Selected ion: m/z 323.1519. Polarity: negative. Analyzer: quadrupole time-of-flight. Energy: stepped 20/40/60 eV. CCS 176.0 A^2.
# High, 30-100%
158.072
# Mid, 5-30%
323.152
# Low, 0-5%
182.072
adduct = [M-H]-
candidate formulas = C18H20N4O2 (+1.7 ppm), C10H24N6O4S (+3.7 ppm), C17H25ClN2O2 (-3.9 ppm), C12H22F2N4O4 (-5.4 ppm); 34 CHNOPSFCl formulas within 10 ppm
formula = C18H20N4O2
fragments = 158.072 C9H8N3-
smiles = Cc1noc(C)c1C(C)CC(=O)Nc1ccccc1-c1ncc[nH]1
